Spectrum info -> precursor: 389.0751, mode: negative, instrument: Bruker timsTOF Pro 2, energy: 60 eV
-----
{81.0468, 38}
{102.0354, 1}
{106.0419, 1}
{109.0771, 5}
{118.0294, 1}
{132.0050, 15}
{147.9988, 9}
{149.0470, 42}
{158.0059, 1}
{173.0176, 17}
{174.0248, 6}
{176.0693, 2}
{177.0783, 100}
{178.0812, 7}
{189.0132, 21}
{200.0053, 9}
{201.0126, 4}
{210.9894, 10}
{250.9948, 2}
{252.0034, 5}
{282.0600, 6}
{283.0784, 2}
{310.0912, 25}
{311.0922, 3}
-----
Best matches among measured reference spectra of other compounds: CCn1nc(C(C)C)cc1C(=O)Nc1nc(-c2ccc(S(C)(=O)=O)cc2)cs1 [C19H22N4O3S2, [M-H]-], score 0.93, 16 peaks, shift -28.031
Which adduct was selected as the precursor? [M-H]-
Uncharged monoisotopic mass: 390.0820
Which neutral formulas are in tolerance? C17H18N4O3S2 (+0.9 ppm), C12H19FO13 (+3.6 ppm), C12H16FN6O6P (-7.5 ppm), C14H19ClF4N2O2S (+8.2 ppm), C12H22Cl2FN4O3P (+8.5 ppm); 200 CHNOPSFCl formulas within 10 ppm
Formula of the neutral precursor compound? C17H18N4O3S2
Parent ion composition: C17H17N4O3S2-
Putative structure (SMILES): CCn1nc(C)cc1C(=O)Nc1nc(-c2ccc(S(C)(=O)=O)cc2)cs1
